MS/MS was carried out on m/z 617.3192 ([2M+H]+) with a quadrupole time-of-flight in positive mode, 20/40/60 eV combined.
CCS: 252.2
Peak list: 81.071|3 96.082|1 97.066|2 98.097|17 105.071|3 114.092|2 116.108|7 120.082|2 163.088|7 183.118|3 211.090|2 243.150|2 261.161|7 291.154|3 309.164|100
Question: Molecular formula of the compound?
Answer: C16H24N2O2S
Question: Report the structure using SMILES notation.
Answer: CSCc1cccc(CNC(=O)NC2CCC(O)CC2)c1
